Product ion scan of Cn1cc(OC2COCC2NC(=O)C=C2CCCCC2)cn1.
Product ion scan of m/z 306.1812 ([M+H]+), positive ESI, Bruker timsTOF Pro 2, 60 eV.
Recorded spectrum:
peak_mz 65.0386 | rel 97
peak_mz 67.0542 | rel 647
peak_mz 77.0388 | rel 307
peak_mz 79.0543 | rel 613
peak_mz 81.0337 | rel 389
peak_mz 81.0696 | rel 179
peak_mz 91.0544 | rel 189
peak_mz 93.0698 | rel 273
peak_mz 95.0860 | rel 1000
peak_mz 99.0560 | rel 75
peak_mz 105.0700 | rel 133
peak_mz 123.0811 | rel 651
peak_mz 192.1392 | rel 126
Ion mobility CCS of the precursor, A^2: 174.1
